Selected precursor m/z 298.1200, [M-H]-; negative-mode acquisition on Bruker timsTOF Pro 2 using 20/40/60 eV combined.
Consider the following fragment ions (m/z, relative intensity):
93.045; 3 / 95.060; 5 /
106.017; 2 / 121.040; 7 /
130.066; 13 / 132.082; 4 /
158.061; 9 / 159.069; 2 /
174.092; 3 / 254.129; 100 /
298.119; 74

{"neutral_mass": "299.1270", "precursor_ion": "C16H16N3O3-", "fragments": "254.129 C15H16N3O-, 174.092 C11H12NO-, 158.061 C10H8NO-, 132.082 C9H10N-, 130.066 C9H8N-, 121.040 C6H5N2O-, 95.060 C5H7N2-", "neutral_losses": "CO2 (carbon dioxide) to 254.129", "formula": "C16H17N3O3", "rdbe": "10", "groups": "carboxylic acid; amide; benzene ring; pyrazole", "name": "2-[2-(1-methyl-1H-pyrazol-4-yl)acetyl]-1,2,3,4-tetrahydroisoquinoline-5-carboxylic acid", "smiles": "Cn1cc(CC(=O)N2CCc3c(cccc3C(=O)O)C2)cn1"}
